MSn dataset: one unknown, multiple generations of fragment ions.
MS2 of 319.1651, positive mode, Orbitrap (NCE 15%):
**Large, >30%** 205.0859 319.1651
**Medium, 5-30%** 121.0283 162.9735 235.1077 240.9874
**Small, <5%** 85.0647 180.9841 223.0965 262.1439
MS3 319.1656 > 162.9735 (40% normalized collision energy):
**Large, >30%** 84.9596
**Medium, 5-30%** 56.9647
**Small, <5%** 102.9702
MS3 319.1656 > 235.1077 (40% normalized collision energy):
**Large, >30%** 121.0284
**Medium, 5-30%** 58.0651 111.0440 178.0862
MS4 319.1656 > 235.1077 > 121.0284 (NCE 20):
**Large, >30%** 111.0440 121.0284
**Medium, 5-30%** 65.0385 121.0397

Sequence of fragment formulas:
C17H23N2O4+ -(C5H8O)-> C12H15N2O3+ -(C5H10N2O)-> C7H5O2+
What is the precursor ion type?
[M+H]+
Write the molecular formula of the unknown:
C17H22N2O4
Structure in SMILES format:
CN1CCN(C(=O)c2cccc(OCC3CCCO3)c2)CC1=O
